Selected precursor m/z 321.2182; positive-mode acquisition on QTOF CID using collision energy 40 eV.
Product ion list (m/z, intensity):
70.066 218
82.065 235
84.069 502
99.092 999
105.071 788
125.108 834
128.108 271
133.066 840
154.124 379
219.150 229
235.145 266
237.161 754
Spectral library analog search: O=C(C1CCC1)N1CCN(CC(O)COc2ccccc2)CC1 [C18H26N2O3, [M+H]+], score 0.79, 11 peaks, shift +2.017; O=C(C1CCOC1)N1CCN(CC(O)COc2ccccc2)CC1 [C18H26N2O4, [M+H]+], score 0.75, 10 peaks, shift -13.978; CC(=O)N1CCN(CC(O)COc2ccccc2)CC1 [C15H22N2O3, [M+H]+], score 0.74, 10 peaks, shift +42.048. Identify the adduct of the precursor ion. [M+H]+. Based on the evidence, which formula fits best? C18H28N2O3. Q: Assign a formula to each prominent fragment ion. 237.161 C13H21N2O2+, 133.066 C9H9O+, 125.108 C7H13N2+, 105.071 C8H9+, 99.092 C5H11N2+. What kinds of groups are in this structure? amide; alcohol; tertiary amine; benzene ring; piperazine. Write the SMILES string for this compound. CC(C)(C)C(=O)N1CCN(CC(O)COc2ccccc2)CC1.
